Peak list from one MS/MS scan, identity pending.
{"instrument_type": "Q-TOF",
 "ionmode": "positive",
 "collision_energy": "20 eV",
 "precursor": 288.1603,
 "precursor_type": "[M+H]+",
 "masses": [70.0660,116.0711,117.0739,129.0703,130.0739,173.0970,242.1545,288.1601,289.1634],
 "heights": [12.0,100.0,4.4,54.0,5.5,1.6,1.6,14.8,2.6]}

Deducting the [M+H]+ adduct from the precursor gives 288.1603 - 1.0073 = 287.1530 Da.
Accurate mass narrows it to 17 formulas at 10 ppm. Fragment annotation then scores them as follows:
C10H21N7OS +0.7 ppm, 67%
C8H23FN5O3P +2.7 ppm, 93%
C17H21NO3 +3.1 ppm, 93%
C7H19F2N7O3 +4.5 ppm, 93%
C11H22N5O2P +6.7 ppm, 66%
Rather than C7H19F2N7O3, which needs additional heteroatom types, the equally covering C17H21NO3 is selected (+3.1 ppm, RDBE 8).
Taking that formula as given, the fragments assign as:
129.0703 C10H9+, loss of C7H13NO3
116.0711 C5H10NO2+, loss of C12H12O
70.0660 C4H8N+, loss of C13H14O3; pyrrolinium (proline/pyrrolidine immonium)
Hit: (2R)-1-[2-(1,2,3,4-tetrahydronaphthalen-2-yl)acetyl]pyrrolidine-2-carboxylic acid, C17H21NO3, O=C(O)C1CCCN1C(=O)CC1CCc2ccccc2C1
